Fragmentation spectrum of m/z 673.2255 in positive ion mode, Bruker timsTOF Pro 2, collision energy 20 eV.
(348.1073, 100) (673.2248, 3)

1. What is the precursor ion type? [2M+Na]+
2. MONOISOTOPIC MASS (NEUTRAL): 325.1175
3. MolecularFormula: C16H15N5O3
4. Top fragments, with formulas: 348.1073 C16H15N5NaO3+
